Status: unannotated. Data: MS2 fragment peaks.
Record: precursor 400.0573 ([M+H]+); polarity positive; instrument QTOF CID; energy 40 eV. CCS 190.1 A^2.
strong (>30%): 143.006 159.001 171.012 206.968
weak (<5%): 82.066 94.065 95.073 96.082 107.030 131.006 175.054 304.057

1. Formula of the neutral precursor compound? C13H19ClFN3O4S2
2. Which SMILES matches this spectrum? Cc1cc(S(=O)(=O)N2CCCC(CNS(N)(=O)=O)C2)c(Cl)cc1F
